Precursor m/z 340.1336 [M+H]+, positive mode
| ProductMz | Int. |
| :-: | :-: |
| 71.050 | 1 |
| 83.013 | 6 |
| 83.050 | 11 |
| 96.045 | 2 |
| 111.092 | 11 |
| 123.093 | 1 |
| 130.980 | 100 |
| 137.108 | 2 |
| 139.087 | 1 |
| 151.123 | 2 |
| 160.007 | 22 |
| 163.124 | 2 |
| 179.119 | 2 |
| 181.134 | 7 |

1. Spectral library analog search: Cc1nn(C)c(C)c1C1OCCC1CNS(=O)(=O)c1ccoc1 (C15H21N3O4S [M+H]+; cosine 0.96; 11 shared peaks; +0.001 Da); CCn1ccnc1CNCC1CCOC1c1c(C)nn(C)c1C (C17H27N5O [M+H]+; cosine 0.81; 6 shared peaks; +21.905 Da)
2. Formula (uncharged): C15H21N3O4S
3. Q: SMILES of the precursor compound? Cc1nn(C)c(C)c1C1OCCC1CNS(=O)(=O)c1ccco1
4. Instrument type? Bruker timsTOF Pro 2
5. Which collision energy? 40 eV
